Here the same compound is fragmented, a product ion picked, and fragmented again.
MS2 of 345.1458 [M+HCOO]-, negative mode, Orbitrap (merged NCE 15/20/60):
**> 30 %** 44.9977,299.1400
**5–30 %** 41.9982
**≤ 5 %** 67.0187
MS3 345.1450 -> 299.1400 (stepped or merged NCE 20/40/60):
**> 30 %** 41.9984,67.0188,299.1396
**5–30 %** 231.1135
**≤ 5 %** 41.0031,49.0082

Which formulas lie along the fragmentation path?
C18H21N2O5- -(CH2O2)-> C17H19N2O3-
1. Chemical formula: C17H20N2O3
2. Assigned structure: C(CCNC(=O)c1ccco1)NC(=O)c1ccc(C)c(C)c1
3. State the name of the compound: N-{3-[(3,4-dimethylbenzoyl)amino]propyl}-2-furamide
